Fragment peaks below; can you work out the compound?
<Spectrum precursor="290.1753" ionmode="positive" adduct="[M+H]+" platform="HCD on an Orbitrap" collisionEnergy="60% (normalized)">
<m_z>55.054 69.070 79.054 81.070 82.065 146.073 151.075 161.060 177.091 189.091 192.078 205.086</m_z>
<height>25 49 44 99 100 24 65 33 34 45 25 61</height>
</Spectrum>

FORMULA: C17H23NO3
SMILES: COc1cc2c(cc1OC)C(=O)C(CC1CCNCC1)C2
